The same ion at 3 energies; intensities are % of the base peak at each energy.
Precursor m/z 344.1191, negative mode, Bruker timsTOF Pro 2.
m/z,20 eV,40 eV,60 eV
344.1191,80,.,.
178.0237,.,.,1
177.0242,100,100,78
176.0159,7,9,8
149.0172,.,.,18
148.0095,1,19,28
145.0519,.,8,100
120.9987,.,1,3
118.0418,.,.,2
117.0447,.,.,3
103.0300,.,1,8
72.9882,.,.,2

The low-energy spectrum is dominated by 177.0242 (C7H5N4S-), the high-energy spectrum by 145.0519 (C7H5N4-).
{"adduct": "[M-H]-", "formula": "C16H19N5O2S", "smiles": "N1(C2CCOCC2)CCC(Sc2n[nH]c(-c3ccccn3)n2)C1=O"}
